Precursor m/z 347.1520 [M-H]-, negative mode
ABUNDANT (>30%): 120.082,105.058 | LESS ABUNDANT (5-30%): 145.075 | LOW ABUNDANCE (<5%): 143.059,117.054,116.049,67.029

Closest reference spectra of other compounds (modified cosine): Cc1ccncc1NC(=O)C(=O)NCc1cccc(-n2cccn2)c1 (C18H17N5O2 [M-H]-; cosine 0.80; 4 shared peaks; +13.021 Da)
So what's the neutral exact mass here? 348.1586
Formula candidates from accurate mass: C14H25ClF4N2O (+0.4 ppm), C20H20N4O2 (+1.9 ppm), C19H25ClN2O2 (-3.4 ppm), C15H28F4S2 (+7.0 ppm), C13H25FN6S2 (+7.6 ppm); 63 CHNOPSFCl formulas within 10 ppm
Best-fit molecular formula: C20H20N4O2
Major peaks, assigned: 145.075 C9H9N2-, 120.082 C8H10N-, 105.058 C7H7N-
Substructures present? amide; benzene ring; pyrazole
What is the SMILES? C(NC(=O)C(=O)Nc1cccc(CC)c1)c1cccc(-n2cccn2)c1
MS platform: Bruker timsTOF Pro 2
Energy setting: 60 eV
Collision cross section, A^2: 191.1
